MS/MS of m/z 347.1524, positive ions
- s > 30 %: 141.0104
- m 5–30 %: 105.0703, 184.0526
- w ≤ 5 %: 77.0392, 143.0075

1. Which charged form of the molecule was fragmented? [M+H]+
2. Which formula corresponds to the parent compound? C19H23ClN2O2
3. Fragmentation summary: 184.0526 C9H11ClNO+, 141.0104 C7H6ClO+, 105.0703 C8H9+, 77.0392 C6H5+
4. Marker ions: 77.0392 = phenyl
5. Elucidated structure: CC(c1ccccc1)N(C)C(=O)CN(C)Cc1cc(O)ccc1Cl
6. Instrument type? Bruker timsTOF Pro 2
7. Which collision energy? 40 eV
8. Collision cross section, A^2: 181.1
